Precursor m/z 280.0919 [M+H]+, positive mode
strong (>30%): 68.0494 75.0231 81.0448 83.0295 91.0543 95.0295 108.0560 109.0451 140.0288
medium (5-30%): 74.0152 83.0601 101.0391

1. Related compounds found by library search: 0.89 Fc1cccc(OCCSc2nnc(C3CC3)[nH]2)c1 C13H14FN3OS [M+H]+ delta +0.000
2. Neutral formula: C13H14FN3OS
3. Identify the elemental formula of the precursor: C13H15FN3OS+
4. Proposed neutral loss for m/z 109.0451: C6H9N3OS
5. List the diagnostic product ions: 109.0451 = fluorobenzyl
6. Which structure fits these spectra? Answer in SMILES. c1cccc(F)c1OCCSc1nnc(C2CC2)[nH]1
7. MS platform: Bruker timsTOF Pro 2
8. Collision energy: 60 eV
9. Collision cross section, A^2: 160.1
